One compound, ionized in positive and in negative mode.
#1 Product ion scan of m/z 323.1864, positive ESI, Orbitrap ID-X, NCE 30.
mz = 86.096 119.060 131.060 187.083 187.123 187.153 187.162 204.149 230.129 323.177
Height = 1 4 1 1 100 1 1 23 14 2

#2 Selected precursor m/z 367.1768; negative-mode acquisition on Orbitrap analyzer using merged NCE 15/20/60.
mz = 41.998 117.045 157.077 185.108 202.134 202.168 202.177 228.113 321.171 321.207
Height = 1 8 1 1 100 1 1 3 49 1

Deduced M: 322.1791 from 323.1864 as [M+H]+; 322.1786 from 367.1768 as [M+HCOO]-.
formula	C19H22N4O
fragments	from the [M+H]+ precursor, 230.129 C13H16N3O+, 204.149 C12H18N3+, 187.123 C12H15N2+, 119.060 C7H7N2+
smiles	CCC(C)C(NC(=O)Nc1ccccc1)c1nc2ccccc2[nH]1
